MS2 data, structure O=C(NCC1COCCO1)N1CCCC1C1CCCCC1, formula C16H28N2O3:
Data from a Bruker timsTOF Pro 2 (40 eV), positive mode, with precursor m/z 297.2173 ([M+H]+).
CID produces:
Dominant, over 30%: 180.139 [C11H18NO+] / 100.076 [C5H10NO+] / 81.070 [C6H9+]. Intermediate, 5 to 30%: 152.143 [C10H18N+] / 135.117 [C10H15+] / 98.061 [C5H8NO+] / 95.086 [C7H11+] / 79.055 [C6H7+].
Collision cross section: 173.5
